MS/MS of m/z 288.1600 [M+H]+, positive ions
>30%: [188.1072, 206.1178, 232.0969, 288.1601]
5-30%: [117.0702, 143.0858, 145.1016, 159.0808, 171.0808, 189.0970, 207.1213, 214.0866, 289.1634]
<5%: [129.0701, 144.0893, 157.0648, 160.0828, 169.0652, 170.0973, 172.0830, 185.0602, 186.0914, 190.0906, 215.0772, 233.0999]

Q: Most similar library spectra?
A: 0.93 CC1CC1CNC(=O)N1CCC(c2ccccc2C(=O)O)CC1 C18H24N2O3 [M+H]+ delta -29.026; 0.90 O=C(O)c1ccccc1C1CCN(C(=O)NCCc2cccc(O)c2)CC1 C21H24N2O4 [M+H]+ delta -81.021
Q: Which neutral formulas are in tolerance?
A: C9H23ClFN5O2 (+1.0 ppm), C8H23FN5O3P (+1.6 ppm), C17H21NO3 (+2.0 ppm), C10H18FN7O2 (+7.4 ppm), C14H25NO3S (-9.7 ppm); 16 CHNOPSFCl formulas within 10 ppm
Q: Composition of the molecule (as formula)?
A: C17H21NO3
Q: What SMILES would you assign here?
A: O=C(O)c1ccccc1C1CCN(C(=O)CC2CC2)CC1
Q: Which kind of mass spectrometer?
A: Bruker timsTOF Pro 2
Q: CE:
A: 20 eV
Q: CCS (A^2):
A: 169.6
